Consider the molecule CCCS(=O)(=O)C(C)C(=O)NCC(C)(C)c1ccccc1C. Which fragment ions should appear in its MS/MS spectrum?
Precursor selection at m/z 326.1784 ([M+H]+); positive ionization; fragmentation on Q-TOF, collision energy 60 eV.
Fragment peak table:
105.070:100
77.039:17
103.055:15
79.055:15
112.076:8
119.086:4
91.055:4
72.081:3
94.065:2
Collision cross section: 173.8
